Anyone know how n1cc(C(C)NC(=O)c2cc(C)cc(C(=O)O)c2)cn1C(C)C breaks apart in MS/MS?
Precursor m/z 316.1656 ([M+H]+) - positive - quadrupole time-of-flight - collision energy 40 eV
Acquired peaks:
Strong [> 30 %]:
95.0610
Medium [5–30 %]:
134.0606,147.0448,162.0556,163.0394,180.0664,256.1088
Weak [≤ 5 %]:
68.0501,106.0656,137.1077
CCS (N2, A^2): 187.2
